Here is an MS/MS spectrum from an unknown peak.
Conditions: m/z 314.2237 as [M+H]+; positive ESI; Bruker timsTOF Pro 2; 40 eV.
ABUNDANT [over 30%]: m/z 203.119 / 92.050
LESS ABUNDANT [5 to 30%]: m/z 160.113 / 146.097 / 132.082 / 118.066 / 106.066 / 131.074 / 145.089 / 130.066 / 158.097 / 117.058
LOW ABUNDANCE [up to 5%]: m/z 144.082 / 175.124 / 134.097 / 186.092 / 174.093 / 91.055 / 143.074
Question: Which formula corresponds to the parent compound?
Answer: C19H27N3O
Question: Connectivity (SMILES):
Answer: C1C(NC(=O)N2CCC(Cc3cccnc3)CC2)C1C1CCC1
